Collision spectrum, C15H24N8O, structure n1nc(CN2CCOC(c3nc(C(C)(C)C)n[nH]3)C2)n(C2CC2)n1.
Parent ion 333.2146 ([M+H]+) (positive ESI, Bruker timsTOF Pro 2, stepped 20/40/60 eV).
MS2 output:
Tall (above 30% of base peak): 152.1192 158.0611 178.1345 223.1562 333.2153 | Medium (5-30%): 135.0925 195.1611
CCS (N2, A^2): 178.1
